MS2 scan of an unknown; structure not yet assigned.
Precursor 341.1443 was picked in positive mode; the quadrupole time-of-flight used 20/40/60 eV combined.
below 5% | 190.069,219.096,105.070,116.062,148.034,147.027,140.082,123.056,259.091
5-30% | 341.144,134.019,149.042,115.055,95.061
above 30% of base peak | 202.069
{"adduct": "[M+H]+", "neutral_mass": "340.1358", "precursor_ion": "C18H21N4OS+", "fragments": "219.096 C12H15N2S+; 202.069 C12H12NS+; 190.069 C11H12NS+; 140.082 C6H10N3O+; 95.061 C5H7N2+", "formula": "C18H20N4OS", "rdbe": "11", "groups": "amide; benzene ring; pyrazole; thiazole", "smiles": "Cc1ccn(CC(=O)NCCc2nc(-c3ccccc3)c(C)s2)n1", "name": "2-(3-methyl-1H-pyrazol-1-yl)-N-[2-(5-methyl-4-phenyl-1,3-thiazol-2-yl)ethyl]acetamide"}
